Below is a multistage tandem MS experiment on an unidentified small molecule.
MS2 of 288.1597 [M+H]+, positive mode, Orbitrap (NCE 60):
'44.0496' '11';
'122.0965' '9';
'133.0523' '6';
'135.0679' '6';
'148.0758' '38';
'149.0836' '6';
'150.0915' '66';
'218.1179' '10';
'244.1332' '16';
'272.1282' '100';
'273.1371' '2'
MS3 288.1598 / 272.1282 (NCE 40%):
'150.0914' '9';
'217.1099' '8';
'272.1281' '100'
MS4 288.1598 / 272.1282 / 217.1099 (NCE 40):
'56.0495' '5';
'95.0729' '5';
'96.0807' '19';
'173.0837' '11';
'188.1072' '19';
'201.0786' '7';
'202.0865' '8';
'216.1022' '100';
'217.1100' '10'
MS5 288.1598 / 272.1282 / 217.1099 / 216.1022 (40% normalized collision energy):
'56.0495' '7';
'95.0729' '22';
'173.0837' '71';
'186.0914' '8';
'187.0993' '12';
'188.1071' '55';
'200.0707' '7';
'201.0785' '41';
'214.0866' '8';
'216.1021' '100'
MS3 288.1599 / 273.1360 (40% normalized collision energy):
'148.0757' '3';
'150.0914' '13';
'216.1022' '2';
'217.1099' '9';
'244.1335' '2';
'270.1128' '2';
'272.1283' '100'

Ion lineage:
C17H22NO3+, minus CH4 gives C16H18NO3+, minus C3H3O gives C13H15NO2+, minus H gives C13H14NO2+
C17H22NO3+, minus CH3 gives C16H19NO3+
1. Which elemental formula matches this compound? C17H21NO3
2. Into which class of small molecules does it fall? Phenylpyrrolidines
3. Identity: D7-Mesembrenone
4. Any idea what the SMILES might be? COc1ccc(C23CCC(=O)C=C2N(C)CC3)cc1OC
